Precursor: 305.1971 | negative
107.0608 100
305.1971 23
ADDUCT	[M-H]-
NEUTRAL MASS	306.2056
CANDIDATE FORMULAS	C9H23FN10O (+1.1 ppm), C16H34OS2 (-2.4 ppm), C16H26N4O2 (-3.9 ppm), C14H25F3N4 (+4.1 ppm); 8 CHNOPSFCl formulas within 5 ppm
FORMULA	C16H26N4O2
GROUPS	amide, tertiary amine, morpholine, imidazole
SMILES	Cc1nc2c([nH]1)CC(C(=O)NCCCN1CCOCC1)CC2
INSTRUMENT	Orbitrap ID-X
COLLISION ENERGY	45% (normalized)
